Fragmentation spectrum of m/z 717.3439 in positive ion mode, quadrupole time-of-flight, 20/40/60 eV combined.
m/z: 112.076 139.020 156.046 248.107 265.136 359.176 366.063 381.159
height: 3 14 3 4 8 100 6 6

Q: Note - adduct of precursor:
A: [2M+H]+
Q: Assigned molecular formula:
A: C20H23FN2O3
Q: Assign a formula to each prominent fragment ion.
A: 359.176 C20H24FN2O3+; 156.046 C7H7FNO2+
Q: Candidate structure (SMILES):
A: O=C(NC1CC2(CCN(C(=O)c3cc(O)ccc3F)C2)C1)C1CC12CC2
